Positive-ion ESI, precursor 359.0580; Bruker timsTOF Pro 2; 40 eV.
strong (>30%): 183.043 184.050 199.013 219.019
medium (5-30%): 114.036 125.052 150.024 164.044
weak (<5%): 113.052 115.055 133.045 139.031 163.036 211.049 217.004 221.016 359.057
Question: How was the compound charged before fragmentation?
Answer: [M+H]+
Question: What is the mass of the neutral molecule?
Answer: 358.0496
Question: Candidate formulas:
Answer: C16H14ClF3N2S (-3.1 ppm), C16H11ClF4N2O (+3.1 ppm), C15H15FO7S (-4.3 ppm), C18H11FO7 (+5.1 ppm), C12H12F2N6OS2 (+7.0 ppm); 152 CHNOPSFCl formulas within 10 ppm
Question: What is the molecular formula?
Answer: C16H11ClF4N2O
Question: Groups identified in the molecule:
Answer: amide; benzene ring; pyridine; trifluoromethyl; aryl fluoride; aryl chloride
Question: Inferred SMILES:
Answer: O=C(Nc1ccncc1F)C1(c2cc(C(F)(F)F)ccc2Cl)CC1
